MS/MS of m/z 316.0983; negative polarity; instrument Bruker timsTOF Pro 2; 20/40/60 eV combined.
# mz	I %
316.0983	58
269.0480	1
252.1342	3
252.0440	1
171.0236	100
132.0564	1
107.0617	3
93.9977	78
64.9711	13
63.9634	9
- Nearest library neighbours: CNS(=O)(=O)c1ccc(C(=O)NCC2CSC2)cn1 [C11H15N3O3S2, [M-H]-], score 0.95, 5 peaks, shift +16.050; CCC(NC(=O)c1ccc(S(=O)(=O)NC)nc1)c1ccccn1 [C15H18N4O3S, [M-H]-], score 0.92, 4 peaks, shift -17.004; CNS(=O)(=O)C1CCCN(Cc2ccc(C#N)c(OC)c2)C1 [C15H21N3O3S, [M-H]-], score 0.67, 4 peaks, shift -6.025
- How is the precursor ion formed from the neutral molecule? [M-H]-
- MolecularFormula: C12H19N3O5S
- What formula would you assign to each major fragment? 171.0236 C6H7N2O2S-, 93.9977 CH4NO2S-, 64.9711 HO2S-, 63.9634 O2S-
- Candidate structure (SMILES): CNS(=O)(=O)c1ccc(C(=O)NC(C)C(OC)OC)cn1
- Name: N-(1,1-dimethoxypropan-2-yl)-6-(methylsulfamoyl)pyridine-3-carboxamide
